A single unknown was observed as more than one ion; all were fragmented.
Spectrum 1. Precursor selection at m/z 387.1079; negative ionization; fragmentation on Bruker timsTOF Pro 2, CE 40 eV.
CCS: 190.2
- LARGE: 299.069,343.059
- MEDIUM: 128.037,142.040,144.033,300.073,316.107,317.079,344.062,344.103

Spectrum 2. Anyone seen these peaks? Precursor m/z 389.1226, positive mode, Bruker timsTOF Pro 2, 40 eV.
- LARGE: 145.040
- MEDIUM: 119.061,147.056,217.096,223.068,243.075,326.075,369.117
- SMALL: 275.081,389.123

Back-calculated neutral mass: 388.1152 from 387.1079 as [M-H]-, 388.1153 from 389.1226 as [M+H]+.
FORMULA	C19H15F3N4O2
FRAGMENTS	from the [M-H]- precursor, 344.103 C18H13F3N3O-; 316.107 C17H13F3N3-; 144.033 C8H4N2O-; 142.040 C8H4N3-; 128.037 C8H4N2-
SMILES	O=C1NCCN(C(=O)c2c[nH]c3ncccc23)C1c1ccc(C(F)(F)F)cc1
NAME	4-{1H-pyrrolo[2,3-b]pyridine-3-carbonyl}-3-[4-(trifluoromethyl)phenyl]piperazin-2-one
